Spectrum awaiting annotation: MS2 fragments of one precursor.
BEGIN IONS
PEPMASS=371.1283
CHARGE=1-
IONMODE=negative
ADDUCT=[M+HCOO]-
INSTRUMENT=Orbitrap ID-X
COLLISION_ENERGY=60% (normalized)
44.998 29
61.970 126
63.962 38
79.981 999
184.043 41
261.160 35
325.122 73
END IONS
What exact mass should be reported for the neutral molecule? 326.1300
Best-matching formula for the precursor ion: C16H23N2O6S-
What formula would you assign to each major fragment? 325.122 C15H21N2O4S-, 79.981 H2NO2S-, 61.970 NOS-
Deduce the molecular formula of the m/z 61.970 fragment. NOS-
Which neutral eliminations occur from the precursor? CH2O2 (formic acid from the adduct) to 325.122
Neutral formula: C15H22N2O4S
Degrees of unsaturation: 6
Functional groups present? amide, sulfonamide, benzene ring
Q: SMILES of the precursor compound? Cc1cc(C(=O)NC2CCCOCC2)cc(S(N)(=O)=O)c1C
